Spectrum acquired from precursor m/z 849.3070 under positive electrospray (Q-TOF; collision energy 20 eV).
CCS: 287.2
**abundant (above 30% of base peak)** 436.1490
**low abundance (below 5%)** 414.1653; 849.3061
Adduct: [2M+Na]+
Formula: C21H23N3O6
Fragments: 436.1490 C21H23N3NaO6+
